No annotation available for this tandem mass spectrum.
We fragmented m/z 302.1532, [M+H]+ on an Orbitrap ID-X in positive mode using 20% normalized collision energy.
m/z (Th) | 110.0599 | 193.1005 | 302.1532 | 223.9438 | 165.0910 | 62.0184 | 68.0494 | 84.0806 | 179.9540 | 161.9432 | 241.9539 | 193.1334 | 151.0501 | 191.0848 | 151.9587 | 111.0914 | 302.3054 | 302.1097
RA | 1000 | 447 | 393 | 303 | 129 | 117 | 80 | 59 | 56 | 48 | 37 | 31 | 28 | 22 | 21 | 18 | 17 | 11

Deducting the [M+H]+ adduct from the precursor gives 302.1532 - 1.0073 = 301.1459 Da.
How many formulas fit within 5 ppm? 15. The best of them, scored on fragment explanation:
C13H23N3O3S -0.3 ppm, 81%
C11H17F2N7O -1.1 ppm, 69%
C21H19NO -2.5 ppm, 48%
C15H24ClNO3 +4.8 ppm, 53%
C8H18F3N7O2 -4.9 ppm, 32%
C13H23N3O3S explains the most fragment signal, so it is taken as the formula (-0.3 ppm, 4 rings plus double bonds).
Diagnostic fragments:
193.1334 C11H17N2O+, loss of C2H7NO2S
193.1005 C7H17N2O2S+, loss of C6H7NO
110.0599 C6H8NO+, loss of C7H16N2O2S
84.0806 C5H10N+, loss of C8H14N2O3S; tetrahydropyridinium (piperidine type)
68.0494 C4H6N+, loss of C9H18N2O3S
Proposed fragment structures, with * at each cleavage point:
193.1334 *C1CCCN(Cc2c(C)noc2C)C1
193.1005 *N1CCCC(N(C)S(C)(=O)=O)C1
110.0599 *Cc1c(C)noc1C
84.0806 *C1CCCN(*)C1
Everything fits c1(C)noc(C)c1CN1CCCC(N(C)S(C)(=O)=O)C1, a C13H23N3O3S molecule.
